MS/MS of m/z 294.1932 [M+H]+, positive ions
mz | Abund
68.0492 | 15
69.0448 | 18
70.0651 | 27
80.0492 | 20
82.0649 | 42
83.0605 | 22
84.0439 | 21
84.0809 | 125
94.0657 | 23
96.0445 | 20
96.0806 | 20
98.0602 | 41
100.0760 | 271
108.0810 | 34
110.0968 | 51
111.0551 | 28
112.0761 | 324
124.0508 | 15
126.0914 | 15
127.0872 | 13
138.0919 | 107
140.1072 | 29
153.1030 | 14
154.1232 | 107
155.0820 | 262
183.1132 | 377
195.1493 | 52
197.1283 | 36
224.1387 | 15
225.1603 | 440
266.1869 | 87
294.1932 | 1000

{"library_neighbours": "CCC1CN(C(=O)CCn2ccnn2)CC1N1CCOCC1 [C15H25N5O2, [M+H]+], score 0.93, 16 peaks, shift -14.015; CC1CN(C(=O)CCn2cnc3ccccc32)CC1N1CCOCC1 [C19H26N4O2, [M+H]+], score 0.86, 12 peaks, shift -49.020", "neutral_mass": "293.1852", "candidate_formulas": "C11H24FN5O3 (-1.3 ppm), C14H23N5O2 (+2.6 ppm), C9H24ClN9 (+5.5 ppm), C11H27N5O2S (-8.9 ppm), C9H21F2N9 (-9.8 ppm); 9 CHNOPSFCl formulas within 10 ppm", "formula": "C14H23N5O2", "fragments": "225.1603 C12H21N2O2+; 183.1132 C9H15N2O2+; 155.0820 C7H11N2O2+; 112.0761 C6H10NO+; 100.0760 C5H10NO+", "groups": "amide; tertiary amine; morpholine; pyrrolidine", "smiles": "CC1CN(C(=O)CCn2ccnn2)CC1N1CCOCC1", "instrument": "Bruker timsTOF Pro 2", "collision_energy": "stepped 20/40/60 eV", "ccs": "159.9"}
